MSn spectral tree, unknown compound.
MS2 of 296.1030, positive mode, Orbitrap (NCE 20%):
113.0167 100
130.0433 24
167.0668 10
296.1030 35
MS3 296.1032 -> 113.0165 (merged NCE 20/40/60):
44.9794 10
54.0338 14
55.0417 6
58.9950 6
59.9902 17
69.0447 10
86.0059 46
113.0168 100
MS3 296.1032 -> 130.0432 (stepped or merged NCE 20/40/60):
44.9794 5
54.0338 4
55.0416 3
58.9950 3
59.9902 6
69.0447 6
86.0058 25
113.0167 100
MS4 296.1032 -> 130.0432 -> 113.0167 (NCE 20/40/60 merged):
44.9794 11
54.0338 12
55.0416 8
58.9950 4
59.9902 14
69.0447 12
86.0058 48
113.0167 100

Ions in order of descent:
C14H16F2N3S+ -(C10H11F2N)-> C4H5N2S+
C14H16F2N3S+ -(C10H8F2)-> C4H8N3S+ -(H3N)-> C4H5N2S+
adduct: [M+H]+
formula: C14H15F2N3S
class: Benzenoids > Tetralins
name: Nepicastat
smiles: NCc1c[nH]c(=S)n1C1CCc2c(F)cc(F)cc2C1
